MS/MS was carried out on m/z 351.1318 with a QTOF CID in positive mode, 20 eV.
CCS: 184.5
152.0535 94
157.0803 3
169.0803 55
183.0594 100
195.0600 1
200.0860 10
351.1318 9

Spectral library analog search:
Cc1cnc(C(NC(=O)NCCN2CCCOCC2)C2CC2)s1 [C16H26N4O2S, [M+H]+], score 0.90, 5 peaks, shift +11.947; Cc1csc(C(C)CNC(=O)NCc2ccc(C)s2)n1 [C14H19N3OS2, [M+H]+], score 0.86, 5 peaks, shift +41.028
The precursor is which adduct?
[M+H]+
What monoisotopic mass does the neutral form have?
350.1235
Possible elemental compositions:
C14H23ClN2O6 (+0.2 ppm), C15H18F4N2O3 (-2.4 ppm), C16H22N4OS2 (+2.9 ppm), C9H23FN4O7S (-7.5 ppm), C14H23ClF4O3 (-7.6 ppm); 87 CHNOPSFCl formulas within 10 ppm
Formula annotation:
C16H22N4OS2
Proposed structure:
s1ccnc1C1(NC(=O)Nc2ncc(C(C)(C)C)s2)CCCC1
